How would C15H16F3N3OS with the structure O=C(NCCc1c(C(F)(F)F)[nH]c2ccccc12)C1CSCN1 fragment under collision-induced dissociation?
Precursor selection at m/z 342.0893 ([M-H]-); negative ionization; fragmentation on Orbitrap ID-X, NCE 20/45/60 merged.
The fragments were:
                  MZ    RelativeIntensity                label
            342.0894                  100        C15H15F3N3OS-
            187.0674                   86            C11H8FN2-
            227.0800                   36          C11H10F3N2-
            141.0455                   32
            167.0611                   18             C11H7N2-
            197.0455                   15
            158.0408                   11             C10H5FN-
            236.0827                    9
            178.0470                    8            C10H6F2N-
             41.9981                    8                 CNO-
            201.0491                    7
             85.0403                    7             C3H5N2O-
